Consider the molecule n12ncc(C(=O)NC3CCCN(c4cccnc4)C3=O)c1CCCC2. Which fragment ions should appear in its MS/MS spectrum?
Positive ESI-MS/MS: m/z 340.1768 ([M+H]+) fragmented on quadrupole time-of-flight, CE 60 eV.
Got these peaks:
#M/Z	Int. %	ion
94.066	5
107.061	2	C6H7N2+
108.033	3
121.040	17	C6H5N2O+
121.077	5	C7H9N2+
147.092	5	C9H11N2+
149.072	100	C8H9N2O+
Collision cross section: 187.5
